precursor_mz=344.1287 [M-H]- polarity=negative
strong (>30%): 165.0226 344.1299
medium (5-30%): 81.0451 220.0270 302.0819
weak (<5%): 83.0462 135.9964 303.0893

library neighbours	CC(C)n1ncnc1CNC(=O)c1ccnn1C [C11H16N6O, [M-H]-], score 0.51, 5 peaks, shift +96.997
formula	C17H20ClN5O
smiles	Cc1cc(C(=O)NCc2nc3cc(Cl)ccc3n2C)nn1C(C)C
instrument	Bruker timsTOF Pro 2
collision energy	20/40/60 eV combined
ccs	189.4
